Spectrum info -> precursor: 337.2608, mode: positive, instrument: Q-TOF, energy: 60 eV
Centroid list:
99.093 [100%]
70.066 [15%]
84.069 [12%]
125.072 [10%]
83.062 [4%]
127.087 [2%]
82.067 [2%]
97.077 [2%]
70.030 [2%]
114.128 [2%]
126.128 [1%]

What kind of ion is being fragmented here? [M+H]+. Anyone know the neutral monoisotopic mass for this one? 336.2525. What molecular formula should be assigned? C18H32N4O2. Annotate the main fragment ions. 99.093 C5H11N2+, 84.069 C4H8N2+, 70.066 C4H8N+. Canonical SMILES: C1C(C)CN(C(=O)CN2CCN(C(=O)NC(C)C=C)CC2)CC1C.
